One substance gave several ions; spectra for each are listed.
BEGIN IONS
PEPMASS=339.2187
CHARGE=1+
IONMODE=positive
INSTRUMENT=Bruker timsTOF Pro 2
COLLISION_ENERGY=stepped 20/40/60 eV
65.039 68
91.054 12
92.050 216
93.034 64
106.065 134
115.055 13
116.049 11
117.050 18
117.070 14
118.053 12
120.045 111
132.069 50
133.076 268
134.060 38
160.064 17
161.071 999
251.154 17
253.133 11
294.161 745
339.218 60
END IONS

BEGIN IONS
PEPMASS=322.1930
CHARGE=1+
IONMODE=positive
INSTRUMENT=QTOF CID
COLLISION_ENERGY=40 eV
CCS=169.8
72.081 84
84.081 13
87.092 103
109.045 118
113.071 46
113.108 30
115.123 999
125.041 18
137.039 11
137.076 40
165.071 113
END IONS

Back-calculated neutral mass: 321.1849 from 339.2187 as [M+NH4]+, 321.1857 from 322.1930 as [M+H]+.
Formula:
C17H24FN3O2
Assign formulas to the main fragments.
from the [M+NH4]+ precursor, 294.161 C15H21FN3O2+, 161.071 C9H9N2O+, 133.076 C8H9N2+, 120.045 C7H6NO+, 92.050 C6H6N+
Which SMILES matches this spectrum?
O1CCCC(NC(=O)N2CCCN(C)CC2)c2cc(F)ccc21
